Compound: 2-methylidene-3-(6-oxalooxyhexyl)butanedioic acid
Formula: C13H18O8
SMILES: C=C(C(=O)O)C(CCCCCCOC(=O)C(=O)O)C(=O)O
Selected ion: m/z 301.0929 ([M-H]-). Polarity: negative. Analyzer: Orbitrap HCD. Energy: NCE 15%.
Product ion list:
STRONG [over 30%]: [185.118 [C10H17O3-], 229.108 [C11H17O5-]]
MEDIUM [5 to 30%]: [213.113 [C11H17O4-], 257.102 [C12H17O6-], 301.092 [C13H17O8-]]
WEAK [up to 5%]: [211.097 [C11H15O4-]]
